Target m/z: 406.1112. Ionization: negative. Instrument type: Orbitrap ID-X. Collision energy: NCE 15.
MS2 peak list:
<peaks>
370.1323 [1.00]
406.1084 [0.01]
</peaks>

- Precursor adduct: [M+Cl]-
- What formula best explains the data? C18H21N5O2S
- SMILES: Cc1ncc(-c2ccnc(Nc3ccc(S(C)(=O)=O)cc3)n2)n1C(C)C
